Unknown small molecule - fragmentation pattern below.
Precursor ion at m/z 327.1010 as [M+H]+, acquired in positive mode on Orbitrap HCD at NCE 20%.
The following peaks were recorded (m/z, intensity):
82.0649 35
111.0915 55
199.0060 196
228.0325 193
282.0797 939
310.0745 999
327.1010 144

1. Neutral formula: C14H18N2O5S
2. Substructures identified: amide; sulfonamide; benzene ring; piperidine
3. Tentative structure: NC(=O)C1CCN(S(=O)(=O)c2ccc3c(c2)OCCO3)CC1
